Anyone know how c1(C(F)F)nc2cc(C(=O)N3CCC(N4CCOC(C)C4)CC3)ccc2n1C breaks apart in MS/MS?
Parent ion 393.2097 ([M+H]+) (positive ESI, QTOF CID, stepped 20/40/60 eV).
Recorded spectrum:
{209.054, 100} [C10H7F2N2O+];{393.210, 39} [C20H27F2N4O2+];{181.058, 14} [C9H7F2N2+];{130.053, 9} [C8H6N2+]
CCS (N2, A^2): 193.2
